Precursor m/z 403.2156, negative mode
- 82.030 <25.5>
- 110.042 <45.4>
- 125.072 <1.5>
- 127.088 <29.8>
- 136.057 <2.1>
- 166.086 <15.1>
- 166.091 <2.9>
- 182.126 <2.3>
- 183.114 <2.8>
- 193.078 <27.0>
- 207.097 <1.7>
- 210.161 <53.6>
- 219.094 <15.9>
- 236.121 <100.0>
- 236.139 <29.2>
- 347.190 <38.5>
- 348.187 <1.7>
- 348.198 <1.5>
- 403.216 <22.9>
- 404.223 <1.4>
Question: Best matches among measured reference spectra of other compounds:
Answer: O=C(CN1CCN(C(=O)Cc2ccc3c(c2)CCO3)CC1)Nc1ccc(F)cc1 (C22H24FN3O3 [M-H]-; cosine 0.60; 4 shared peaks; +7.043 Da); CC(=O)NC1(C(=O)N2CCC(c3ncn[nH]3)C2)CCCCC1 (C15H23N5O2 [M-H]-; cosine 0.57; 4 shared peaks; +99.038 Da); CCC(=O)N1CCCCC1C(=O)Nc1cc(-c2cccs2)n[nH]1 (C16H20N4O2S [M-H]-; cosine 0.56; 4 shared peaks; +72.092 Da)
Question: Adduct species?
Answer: [M-H]-
Question: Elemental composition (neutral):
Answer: C21H29FN4O3
Question: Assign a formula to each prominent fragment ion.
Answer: 236.121 C12H15FN3O-, 210.161 C11H20N3O-, 110.042 C6H5FN-
Question: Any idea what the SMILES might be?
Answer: CCC(=O)N1CCCCC1C(=O)N1CCN(CC(=O)Nc2ccc(F)cc2)CC1
Question: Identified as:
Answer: N-(4-fluorophenyl)-2-[4-(1-propanoylpiperidine-2-carbonyl)piperazin-1-yl]acetamide
Question: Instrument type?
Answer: Bruker timsTOF Pro 2
Question: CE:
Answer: 40 eV
Question: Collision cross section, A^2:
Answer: 191.2
